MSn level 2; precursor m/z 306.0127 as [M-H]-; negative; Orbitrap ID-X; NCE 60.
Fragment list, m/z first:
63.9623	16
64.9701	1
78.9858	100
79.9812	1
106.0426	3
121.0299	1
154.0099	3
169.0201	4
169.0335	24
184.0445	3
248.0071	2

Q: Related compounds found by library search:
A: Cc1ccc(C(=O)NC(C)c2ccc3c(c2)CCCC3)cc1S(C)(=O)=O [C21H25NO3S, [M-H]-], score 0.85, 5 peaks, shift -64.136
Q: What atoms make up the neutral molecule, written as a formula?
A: C10H13NO6S2
Q: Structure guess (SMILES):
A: c1(C)ccc(S(C)(=O)=O)cc1S(=O)(=O)NCC(=O)O
